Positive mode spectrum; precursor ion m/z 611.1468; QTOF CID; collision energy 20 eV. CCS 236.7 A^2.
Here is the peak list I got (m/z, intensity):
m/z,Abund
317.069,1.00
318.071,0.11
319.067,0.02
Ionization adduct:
[2M+Na]+
Best-fit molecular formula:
C12H14N4O3S
